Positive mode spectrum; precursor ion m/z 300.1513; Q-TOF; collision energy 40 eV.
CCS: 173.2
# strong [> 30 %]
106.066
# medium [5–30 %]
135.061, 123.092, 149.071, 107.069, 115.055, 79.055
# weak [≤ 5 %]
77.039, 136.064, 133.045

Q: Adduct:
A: [M+H]+
Q: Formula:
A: C17H18FN3O
Q: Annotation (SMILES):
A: Cc1ccc(CNC(=O)NC2CCc3ccc(F)cc32)nc1
